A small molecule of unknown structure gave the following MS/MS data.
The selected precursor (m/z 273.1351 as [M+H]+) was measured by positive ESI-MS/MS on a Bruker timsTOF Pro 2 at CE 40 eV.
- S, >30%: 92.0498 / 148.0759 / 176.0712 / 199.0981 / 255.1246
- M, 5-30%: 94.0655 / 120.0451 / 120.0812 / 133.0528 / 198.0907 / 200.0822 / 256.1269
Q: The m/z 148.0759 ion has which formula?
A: C9H10NO+
Q: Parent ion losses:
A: H2O (water) to 255.1246; C3H6O2 (C3H6O2 (methyl acetate or propionic acid)) to 199.0981
Q: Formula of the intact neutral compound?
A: C14H16N4O2
Q: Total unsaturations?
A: 9
Q: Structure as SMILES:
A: CCC(=O)Nc1cccc(C(=O)Nc2ccn(C)n2)c1
